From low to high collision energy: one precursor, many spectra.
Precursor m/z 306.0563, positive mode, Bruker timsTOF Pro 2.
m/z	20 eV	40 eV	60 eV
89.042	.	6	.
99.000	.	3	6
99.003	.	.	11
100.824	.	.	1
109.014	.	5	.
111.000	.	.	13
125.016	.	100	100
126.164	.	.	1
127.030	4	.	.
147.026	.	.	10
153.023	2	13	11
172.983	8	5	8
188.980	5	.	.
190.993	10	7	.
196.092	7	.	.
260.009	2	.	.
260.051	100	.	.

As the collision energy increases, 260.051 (C11H15ClNO2S+) gives way to 125.016 (C7H6Cl+) as the dominant ion.
ADDUCT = [M+H]+
FORMULA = C12H16ClNO4S
SMILES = Cc1ccc(Cl)c(S(=O)(=O)NC(C(=O)O)C(C)C)c1
